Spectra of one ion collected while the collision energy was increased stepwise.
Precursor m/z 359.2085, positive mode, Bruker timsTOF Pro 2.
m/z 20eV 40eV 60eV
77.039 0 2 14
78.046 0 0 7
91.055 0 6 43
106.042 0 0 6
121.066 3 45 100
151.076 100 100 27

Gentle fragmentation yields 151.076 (C9H11O2+) as the main ion, while stronger fragmentation makes 121.066 (C8H9O+) the main ion.
Note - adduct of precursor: [M+H]+
Fragment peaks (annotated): 151.076 C9H11O2+, 121.066 C8H9O+, 91.055 C7H7+, 77.039 C6H5+
Which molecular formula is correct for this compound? C19H26N4O3
So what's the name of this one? (4S,5R)-4-({[(2,4-dimethoxyphenyl)methyl]amino}methyl)-1-methyl-5-(1-methyl-1H-imidazol-2-yl)pyrrolidin-2-one
Proposed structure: COc1ccc(CNCC2CC(=O)N(C)C2c2nccn2C)c(OC)c1
